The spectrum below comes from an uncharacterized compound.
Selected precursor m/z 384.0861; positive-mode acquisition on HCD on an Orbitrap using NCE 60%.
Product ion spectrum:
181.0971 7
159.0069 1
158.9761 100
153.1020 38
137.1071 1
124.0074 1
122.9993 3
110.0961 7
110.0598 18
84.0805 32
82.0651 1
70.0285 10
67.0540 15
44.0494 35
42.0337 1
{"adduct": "[M+H]+", "formula": "C17H19Cl2N3O3", "groups": "amide; imide; urea; benzene ring; aryl chloride", "smiles": "CC(C(=O)NCc1ccc(Cl)cc1Cl)N1C(=O)NC2(CCCC2)C1=O", "name": "N-[(2,4-dichlorophenyl)methyl]-2-{2,4-dioxo-1,3-diazaspiro[4.4]nonan-3-yl}propanamide"}
